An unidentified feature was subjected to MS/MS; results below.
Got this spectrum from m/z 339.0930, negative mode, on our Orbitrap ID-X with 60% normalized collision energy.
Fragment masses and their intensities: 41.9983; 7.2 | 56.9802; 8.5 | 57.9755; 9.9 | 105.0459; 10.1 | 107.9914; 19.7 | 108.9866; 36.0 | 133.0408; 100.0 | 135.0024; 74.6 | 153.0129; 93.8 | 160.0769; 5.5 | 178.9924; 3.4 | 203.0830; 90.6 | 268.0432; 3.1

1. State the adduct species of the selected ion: [M-H]-
2. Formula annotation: C17H16N4O2S
3. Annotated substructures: amide, benzene ring
4. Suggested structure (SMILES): n1snc2cc(C(=O)Nc3ccc(NC(=O)CCC)cc3)ccc12
